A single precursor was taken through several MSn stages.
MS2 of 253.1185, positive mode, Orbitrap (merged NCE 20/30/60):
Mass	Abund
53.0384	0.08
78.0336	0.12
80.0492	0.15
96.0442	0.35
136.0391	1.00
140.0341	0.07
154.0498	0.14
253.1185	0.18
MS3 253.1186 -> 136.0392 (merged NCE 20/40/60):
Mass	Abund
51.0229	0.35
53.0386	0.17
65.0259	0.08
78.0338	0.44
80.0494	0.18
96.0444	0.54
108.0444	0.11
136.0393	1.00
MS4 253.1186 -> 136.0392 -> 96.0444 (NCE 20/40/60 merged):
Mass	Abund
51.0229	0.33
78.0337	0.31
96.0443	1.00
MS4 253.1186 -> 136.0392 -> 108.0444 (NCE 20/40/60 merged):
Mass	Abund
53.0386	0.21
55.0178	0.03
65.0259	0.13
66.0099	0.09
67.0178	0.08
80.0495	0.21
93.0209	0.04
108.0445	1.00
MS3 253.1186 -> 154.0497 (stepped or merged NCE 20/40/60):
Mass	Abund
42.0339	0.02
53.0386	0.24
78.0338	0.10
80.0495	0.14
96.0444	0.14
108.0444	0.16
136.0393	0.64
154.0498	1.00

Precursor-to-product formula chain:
C12H17N2O4+ -(C5H11NO2)-> C7H6NO2+ -(C2O)-> C5H6NO+
C12H17N2O4+ -(C5H11NO2)-> C7H6NO2+ -(CO)-> C6H6NO+
adduct	[M+H]+
formula	C12H16N2O4
smiles	CCCN(CC(=O)O)C(=O)c1cccnc1OC
